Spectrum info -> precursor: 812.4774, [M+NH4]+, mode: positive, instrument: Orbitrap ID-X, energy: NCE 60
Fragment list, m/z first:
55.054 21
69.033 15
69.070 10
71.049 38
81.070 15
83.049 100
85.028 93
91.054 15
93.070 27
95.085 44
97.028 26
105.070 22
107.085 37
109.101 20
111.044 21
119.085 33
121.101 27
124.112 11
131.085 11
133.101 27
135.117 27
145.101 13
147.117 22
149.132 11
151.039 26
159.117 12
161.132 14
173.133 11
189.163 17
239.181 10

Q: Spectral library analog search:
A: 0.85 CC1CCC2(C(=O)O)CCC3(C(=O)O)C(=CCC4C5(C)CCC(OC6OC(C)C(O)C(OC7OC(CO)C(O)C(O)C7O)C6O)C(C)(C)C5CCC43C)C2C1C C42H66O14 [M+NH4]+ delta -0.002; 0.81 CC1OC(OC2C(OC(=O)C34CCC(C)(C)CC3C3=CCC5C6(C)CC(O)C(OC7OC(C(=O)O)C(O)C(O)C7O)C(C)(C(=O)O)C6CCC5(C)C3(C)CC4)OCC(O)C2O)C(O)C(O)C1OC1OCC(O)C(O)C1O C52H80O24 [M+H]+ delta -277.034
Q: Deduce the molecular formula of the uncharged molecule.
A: C42H66O14
Q: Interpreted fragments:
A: 107.085 C8H11+, 95.085 C7H11+, 85.028 C4H5O2+, 83.049 C5H7O+, 71.049 C4H7O+
Q: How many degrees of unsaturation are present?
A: 10
Q: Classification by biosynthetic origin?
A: Terpenoids; Triterpenoids; Ursane and Taraxastane triterpenoids
Q: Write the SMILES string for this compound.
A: C1(C)C(C)CCC2(C(=O)O)CCC3(C(=O)O)C(=CCC4C5(C)CCC(OC6OC(C)C(OC7OC(CO)C(O)C(O)C7O)C(O)C6O)C(C)(C)C5CCC43C)C12
